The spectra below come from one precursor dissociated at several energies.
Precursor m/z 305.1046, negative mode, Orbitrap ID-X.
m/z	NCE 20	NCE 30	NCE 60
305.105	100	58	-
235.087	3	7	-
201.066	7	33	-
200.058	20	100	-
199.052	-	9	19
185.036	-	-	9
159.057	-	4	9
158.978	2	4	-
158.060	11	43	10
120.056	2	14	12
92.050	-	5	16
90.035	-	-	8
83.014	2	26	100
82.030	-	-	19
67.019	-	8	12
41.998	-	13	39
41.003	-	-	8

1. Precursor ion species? [M-H]-
2. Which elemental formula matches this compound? C17H14N4O2
3. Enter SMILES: Cc1onc(-c2ccccc2)c1C(=O)NN=Cc1ccncc1
